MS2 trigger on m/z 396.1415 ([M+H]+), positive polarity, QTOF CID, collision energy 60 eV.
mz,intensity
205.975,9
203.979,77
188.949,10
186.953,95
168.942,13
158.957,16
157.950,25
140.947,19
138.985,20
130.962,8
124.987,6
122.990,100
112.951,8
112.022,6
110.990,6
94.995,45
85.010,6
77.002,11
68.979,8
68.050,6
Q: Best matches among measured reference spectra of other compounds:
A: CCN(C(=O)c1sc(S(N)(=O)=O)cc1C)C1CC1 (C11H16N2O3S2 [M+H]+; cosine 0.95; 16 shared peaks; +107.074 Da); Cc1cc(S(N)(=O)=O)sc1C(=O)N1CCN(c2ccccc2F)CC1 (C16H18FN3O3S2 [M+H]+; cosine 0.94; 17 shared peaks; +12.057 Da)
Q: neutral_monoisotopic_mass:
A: 395.1337
Q: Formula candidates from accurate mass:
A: C18H25N3O3S2 (+1.2 ppm), C11H23F2N3O10 (-2.3 ppm), C13H26ClF3N3O3P (-2.6 ppm); 132 CHNOPSFCl formulas within 10 ppm
Q: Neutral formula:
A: C18H25N3O3S2
Q: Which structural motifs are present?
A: amide, tertiary amine, sulfonamide, benzene ring, thiophene
Q: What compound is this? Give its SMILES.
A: CCc1ccc(C(CNC(=O)c2sc(S(N)(=O)=O)cc2C)N(C)C)cc1
Q: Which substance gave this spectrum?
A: N-[2-(dimethylamino)-2-(4-ethylphenyl)ethyl]-3-methyl-5-sulfamoylthiophene-2-carboxamide
